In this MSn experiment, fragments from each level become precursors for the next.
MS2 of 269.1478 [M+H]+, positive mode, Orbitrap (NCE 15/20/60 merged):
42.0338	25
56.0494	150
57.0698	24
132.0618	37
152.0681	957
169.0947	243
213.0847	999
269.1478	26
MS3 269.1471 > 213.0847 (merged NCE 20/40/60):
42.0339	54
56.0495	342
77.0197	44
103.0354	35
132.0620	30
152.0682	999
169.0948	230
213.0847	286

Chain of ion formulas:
C11H20F3N2O2+ -(C4H8)-> C7H12F3N2O2+
1. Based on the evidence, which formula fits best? C11H19F3N2O2
2. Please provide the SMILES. CC(C)(C)OC(=O)NC1CNCC(C(F)(F)F)C1
